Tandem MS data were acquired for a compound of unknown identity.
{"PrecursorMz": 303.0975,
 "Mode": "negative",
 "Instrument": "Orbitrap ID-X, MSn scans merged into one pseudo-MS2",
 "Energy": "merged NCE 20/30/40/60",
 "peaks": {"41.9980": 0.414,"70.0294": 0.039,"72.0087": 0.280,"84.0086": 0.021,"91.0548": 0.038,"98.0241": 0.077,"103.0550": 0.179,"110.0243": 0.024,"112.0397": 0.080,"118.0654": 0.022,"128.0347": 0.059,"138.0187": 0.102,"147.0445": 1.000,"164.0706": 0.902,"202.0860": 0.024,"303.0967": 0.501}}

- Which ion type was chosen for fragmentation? [M-H]-
- What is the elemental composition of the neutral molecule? C15H16N2O5
- Can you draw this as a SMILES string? c1c(CCC(=O)NC(Cc2ccccc2)C(=O)O)o[nH]c1=O
